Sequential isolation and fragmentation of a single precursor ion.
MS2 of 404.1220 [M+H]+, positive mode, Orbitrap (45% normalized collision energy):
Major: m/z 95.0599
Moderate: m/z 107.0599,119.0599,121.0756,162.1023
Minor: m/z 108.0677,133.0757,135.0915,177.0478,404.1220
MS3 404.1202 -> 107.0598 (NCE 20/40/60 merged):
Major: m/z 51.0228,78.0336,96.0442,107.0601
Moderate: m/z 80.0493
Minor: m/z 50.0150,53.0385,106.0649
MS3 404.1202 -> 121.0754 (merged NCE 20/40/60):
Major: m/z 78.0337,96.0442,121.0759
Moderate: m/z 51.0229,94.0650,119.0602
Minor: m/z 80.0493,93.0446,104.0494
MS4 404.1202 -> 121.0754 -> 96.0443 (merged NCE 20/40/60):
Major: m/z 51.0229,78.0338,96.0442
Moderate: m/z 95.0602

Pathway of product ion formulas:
C18H22N5O2S2+ -(C12H15N3O2S2)-> C6H7N2+
C18H22N5O2S2+ -(C11H13N3O2S2)-> C7H9N2+
1. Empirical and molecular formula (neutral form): C18H21N5O2S2
2. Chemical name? 1-{[4-(1-ETHYL-1H-PYRAZOL-5-YL)THIOPHEN-2-YL]SULFONYL}-4-(PYRIDIN-2-YL)PIPERAZINE
3. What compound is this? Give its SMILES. CCn1nccc1-c1csc(S(=O)(=O)N2CCN(c3ccccn3)CC2)c1
